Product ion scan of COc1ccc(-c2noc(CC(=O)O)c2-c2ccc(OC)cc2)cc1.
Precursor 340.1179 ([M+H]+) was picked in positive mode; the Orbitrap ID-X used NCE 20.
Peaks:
major [30-100%]: m/z 280.0964 [C17H14NO3+] 253.1091 254.1169 [C16H16NO2+]
moderate [5-30%]: m/z 135.0438 239.0936 [C15H13NO2+]
minor [0-5%]: m/z 340.1175 [C19H18NO5+] 161.0594
